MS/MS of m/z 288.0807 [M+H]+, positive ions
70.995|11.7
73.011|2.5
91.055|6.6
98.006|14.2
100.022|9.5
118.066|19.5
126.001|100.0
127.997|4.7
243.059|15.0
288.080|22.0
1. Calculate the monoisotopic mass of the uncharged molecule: 287.0728
2. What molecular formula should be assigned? C14H13N3O2S
3. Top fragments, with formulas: 243.059 C13H11N2OS+, 126.001 C5H4NOS+, 118.066 C8H8N+, 100.022 C4H6NS+, 98.006 C4H4NS+, 91.055 C7H7+
4. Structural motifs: amide; benzene ring; thiazole
5. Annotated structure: Cc1ncsc1C(=O)N1c2ccccc2CC1C(N)=O
6. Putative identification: (2S)-1-(4-methyl-1,3-thiazole-5-carbonyl)-2,3-dihydro-1H-indole-2-carboxamide
7. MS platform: Bruker timsTOF Pro 2
8. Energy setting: stepped 20/40/60 eV
9. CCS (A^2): 163.5
